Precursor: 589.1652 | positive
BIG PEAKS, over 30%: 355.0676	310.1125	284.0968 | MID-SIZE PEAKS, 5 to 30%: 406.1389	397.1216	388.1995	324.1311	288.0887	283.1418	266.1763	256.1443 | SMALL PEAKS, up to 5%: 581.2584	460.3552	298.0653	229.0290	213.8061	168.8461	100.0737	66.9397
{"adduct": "[2M+Na]+", "formula": "C13H17NO4S", "precursor_ion": "C26H34N2NaO8S2+", "fragments": "100.0737 C5H10NO+", "smiles": "COc1cccc(C(=O)NC2CCS(=O)(=O)C2C)c1", "name": "3-methoxy-N-[(2S,3S)-2-methyl-1,1-dioxo-1lambda6-thiolan-3-yl]benzamide", "instrument": "Bruker timsTOF Pro 2", "collision_energy": "stepped 20/40/60 eV", "ccs": "227.3"}
